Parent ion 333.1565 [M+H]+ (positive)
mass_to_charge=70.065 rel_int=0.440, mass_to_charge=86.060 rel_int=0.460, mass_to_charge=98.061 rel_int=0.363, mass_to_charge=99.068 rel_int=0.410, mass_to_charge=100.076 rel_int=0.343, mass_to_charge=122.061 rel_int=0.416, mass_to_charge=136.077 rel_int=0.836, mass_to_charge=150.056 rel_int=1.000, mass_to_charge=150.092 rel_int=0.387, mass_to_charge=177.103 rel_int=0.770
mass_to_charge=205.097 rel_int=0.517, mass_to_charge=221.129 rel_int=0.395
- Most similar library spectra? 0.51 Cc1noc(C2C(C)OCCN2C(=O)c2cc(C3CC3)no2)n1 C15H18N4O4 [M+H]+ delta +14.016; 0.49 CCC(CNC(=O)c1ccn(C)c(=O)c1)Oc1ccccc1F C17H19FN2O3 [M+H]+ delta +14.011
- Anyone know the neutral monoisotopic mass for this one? 332.1485
- Candidate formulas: C10H26Cl2N6O2 (-0.6 ppm), C15H28Cl2F2O (+2.1 ppm), C16H20N4O4 (+2.3 ppm), C10H21N8O3P (+5.4 ppm); 48 CHNOPSFCl formulas within 10 ppm
- Suggest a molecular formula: C16H20N4O4
- Which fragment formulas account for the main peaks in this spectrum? 205.097 C11H13N2O2+, 177.103 C10H13N2O+, 150.056 C8H8NO2+
- Substructure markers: 100.076 = methylene-morpholinium
- Write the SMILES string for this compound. Cc1noc(C2C(C)OCCN2C(=O)c2noc3c2CCCC3)n1
- Instrument: Bruker timsTOF Pro 2
- Energy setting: 40 eV
- Collision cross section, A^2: 176.1
